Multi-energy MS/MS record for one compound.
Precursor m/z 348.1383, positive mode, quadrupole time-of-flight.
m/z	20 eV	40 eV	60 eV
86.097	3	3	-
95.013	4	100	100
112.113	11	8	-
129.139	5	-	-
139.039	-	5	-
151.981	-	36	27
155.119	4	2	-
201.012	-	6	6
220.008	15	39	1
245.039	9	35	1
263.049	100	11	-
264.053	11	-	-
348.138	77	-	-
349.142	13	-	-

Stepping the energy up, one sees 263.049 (C12H11N2O3S+) lose its lead to 95.013 (C5H3O2+).
- Ion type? [M+H]+
- Peak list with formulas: 263.049 C12H11N2O3S+, 245.039 C12H9N2O2S+, 220.008 C10H6NO3S+, 151.981 C6H2NO2S+, 112.113 C7H14N+, 95.013 C5H3O2+
- Predicted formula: C17H21N3O3S
- Compound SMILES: CCN(CCNC(=O)c1sccc1NC(=O)c1ccoc1)C1CC1
